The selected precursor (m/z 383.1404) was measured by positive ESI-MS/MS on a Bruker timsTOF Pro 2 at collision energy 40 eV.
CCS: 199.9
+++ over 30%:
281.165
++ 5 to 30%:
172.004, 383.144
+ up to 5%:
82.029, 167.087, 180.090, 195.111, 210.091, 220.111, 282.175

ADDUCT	[M+Na]+
CANDIDATE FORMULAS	C19H24N2O3S (+1.2 ppm), C17H26FO5P (+2.8 ppm), C10H25ClN6O6 (-3.4 ppm); 85 CHNOPSFCl formulas within 10 ppm
FORMULA	C19H24N2O3S
GROUPS	sulfone; urea; benzene ring; piperidine
SMILES	C(CS(C)(=O)=O)NC(=O)N1CCC(c2cccc3ccccc23)CC1
